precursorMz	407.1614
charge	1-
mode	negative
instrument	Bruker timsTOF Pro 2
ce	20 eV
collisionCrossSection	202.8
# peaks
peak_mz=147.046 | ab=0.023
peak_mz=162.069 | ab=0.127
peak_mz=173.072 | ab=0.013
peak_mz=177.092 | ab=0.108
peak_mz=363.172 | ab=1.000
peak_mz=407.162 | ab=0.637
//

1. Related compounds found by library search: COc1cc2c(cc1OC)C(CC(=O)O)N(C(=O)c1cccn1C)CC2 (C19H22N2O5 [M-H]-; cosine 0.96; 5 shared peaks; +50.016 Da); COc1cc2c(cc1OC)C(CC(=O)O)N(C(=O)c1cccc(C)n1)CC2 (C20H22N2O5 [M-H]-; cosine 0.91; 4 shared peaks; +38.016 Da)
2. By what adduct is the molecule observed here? [M-H]-
3. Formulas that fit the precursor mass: C23H24N2O5 (+0.4 ppm), C15H28F4N2O4S (-4.7 ppm), C13H22F6N6O2 (-5.3 ppm), C17H30Cl2F4N2 (-8.7 ppm); 145 CHNOPSFCl formulas within 10 ppm
4. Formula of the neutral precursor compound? C23H24N2O5
5. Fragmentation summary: 363.172 C22H23N2O3-; 177.092 C11H13O2-; 162.069 C10H10O2-
6. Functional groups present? carboxylic acid, amide, methoxy, benzene ring, indole
7. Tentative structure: COc1cc2c(cc1OC)C(CC(=O)O)N(C(=O)c1cccc3c1ccn3C)CC2
8. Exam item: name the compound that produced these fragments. 2-[6,7-dimethoxy-2-(1-methyl-1H-indole-4-carbonyl)-1,2,3,4-tetrahydroisoquinolin-1-yl]acetic acid
